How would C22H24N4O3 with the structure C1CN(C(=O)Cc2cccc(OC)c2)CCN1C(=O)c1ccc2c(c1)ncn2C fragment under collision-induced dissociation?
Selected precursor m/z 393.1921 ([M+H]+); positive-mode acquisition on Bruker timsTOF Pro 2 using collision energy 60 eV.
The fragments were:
30-100%: m/z 131.0612 159.0577
5-30%: m/z 104.0501 116.0378 121.0660
0-5%: m/z 90.0347 91.0550 149.0721
CCS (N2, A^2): 188.1
